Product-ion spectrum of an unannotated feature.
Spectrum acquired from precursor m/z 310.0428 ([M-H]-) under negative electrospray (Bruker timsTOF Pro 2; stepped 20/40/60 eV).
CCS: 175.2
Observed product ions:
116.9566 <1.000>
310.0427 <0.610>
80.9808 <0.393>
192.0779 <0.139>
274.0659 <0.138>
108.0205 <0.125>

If [M-H]- is correct, the neutral compound is 310.0428 + 1.0073 = 311.0501 Da.
Of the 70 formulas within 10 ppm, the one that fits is C13H14ClN3O2S (+1.8 ppm, RDBE 8).
Fragment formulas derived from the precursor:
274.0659 C13H12N3O2S-, loss of hydrogen chloride (ClH)
192.0779 C9H10N3O2-, loss of C4H3ClS
116.9566 C4H2ClS-, loss of C9H11N3O2
108.0205 C4H2N3O-, loss of C9H11ClOS
80.9808 C4HS-, loss of C9H12ClN3O2
Result: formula C13H14ClN3O2S, SMILES O=C(Nc1cnn(CC2CCCO2)c1)c1ccc(Cl)s1
